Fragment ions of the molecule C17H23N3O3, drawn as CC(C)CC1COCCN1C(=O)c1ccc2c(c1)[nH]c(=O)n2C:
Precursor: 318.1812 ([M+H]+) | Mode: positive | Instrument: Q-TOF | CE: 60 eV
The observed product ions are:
{"peakList": [[147.0564, 100, "C8H7N2O+"], [119.0613, 76, "C7H7N2+"], [92.0500, 25, "C6H6N+"], [175.0511, 21, "C9H7N2O2+"], [118.0533, 3, "C7H6N2+"]]}
Ion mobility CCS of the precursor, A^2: 179.5
